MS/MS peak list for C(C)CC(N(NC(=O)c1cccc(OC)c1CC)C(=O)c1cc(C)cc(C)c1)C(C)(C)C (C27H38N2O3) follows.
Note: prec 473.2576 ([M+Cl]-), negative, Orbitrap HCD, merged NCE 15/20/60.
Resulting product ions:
105.070 16 C8H9-
149.060 51 C9H9O2-
437.280 100 C27H37N2O3-
